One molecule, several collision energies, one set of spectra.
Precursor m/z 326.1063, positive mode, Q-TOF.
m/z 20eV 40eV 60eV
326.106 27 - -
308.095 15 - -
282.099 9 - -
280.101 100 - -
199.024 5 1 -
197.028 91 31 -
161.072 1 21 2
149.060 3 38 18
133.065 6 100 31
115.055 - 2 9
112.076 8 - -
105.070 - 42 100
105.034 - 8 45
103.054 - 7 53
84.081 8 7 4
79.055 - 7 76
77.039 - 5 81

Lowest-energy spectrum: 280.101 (C14H18NO3S+) on top. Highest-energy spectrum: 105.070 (C8H9+) on top.
adduct: [M+H]+
fragments: 308.095 C15H18NO4S+; 280.101 C14H18NO3S+; 197.028 C9H9O3S+; 133.065 C9H9O+; 105.070 C8H9+; 105.034 C7H5O+; 103.054 C8H7+; 79.055 C6H7+
formula: C15H19NO5S
smiles: CC1(C(=O)O)CCN(S(=O)(=O)c2ccc3c(c2)CCCO3)C1
